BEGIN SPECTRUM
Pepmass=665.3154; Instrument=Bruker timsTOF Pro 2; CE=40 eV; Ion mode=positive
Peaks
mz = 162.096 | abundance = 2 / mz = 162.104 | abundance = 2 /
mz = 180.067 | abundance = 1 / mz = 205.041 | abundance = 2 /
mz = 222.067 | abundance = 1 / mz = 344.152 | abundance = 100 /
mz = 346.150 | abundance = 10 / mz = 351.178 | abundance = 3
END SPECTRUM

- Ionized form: [2M+Na]+
- Molecular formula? C15H23N5OS
- Which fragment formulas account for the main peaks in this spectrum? 344.152 C15H23N5NaOS+
- Substructure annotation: urea, pyrazole, thiazole
- SMILES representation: CCC(NC(=O)NC(C)c1cn(C)nc1C)c1nc(C)cs1
